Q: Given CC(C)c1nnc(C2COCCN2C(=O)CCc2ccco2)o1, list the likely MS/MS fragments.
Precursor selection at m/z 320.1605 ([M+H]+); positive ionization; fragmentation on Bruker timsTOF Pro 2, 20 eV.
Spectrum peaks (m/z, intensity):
strong (>30%): 86.060 113.072 198.124
medium (5-30%): 81.034 208.097 320.161
